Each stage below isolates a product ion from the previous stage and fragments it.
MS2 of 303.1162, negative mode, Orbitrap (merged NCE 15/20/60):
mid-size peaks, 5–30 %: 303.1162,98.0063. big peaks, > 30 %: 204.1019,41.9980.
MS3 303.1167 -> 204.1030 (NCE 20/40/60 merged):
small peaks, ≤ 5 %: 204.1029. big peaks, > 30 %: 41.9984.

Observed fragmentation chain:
C16H19N2O2S- -(C4H5NS)-> C12H14NO2-
What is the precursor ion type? [M-H]-. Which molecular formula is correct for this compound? C16H20N2O2S. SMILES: CC(O)(CCc1ccccc1)CNC(=O)Nc1cccs1.
